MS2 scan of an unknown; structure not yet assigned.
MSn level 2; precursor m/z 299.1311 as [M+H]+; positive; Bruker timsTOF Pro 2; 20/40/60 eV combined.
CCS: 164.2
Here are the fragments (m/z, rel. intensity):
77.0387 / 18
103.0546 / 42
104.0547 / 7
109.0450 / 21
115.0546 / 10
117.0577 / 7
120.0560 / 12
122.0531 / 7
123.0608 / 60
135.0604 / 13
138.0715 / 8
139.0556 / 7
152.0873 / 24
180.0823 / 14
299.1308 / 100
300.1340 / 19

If [M+H]+ is correct, the neutral compound is 299.1311 - 1.0073 = 298.1238 Da.
32 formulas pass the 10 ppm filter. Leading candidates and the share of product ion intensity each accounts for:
C13H16F2N4O2 -1.0 ppm, 90%
C16H15FN4O +2.8 ppm, 90%
C13H19FN4OS -8.5 ppm, 90%
Coverage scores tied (C16H15FN4O, C13H16F2N4O2); formula set to C16H15FN4O (+2.8 ppm, RDBE 11).
Working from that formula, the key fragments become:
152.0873 C9H11FN+, loss of C7H5N3O
123.0608 C8H8F+, loss of C8H8N4O
109.0450 C7H6F+, loss of C9H10N4O; fluorobenzyl
103.0546 C8H7+, loss of C8H9FN4O
77.0387 C6H5+, loss of C10H11FN4O; phenyl
Confirmed: O=C(Cn1nnc2ccccc21)NCCc1cccc(F)c1 (C16H15FN4O).
